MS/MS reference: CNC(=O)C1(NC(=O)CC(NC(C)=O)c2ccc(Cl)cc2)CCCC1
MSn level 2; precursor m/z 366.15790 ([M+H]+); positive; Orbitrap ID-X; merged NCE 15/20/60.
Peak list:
mz,intensity
67.05400,3
84.08064,100
137.01508,12
140.02598,44
143.11789,6
165.01011,56
182.03673,6
224.04752,8
248.08380,10
276.07865,25
307.12077,11
335.11543,28
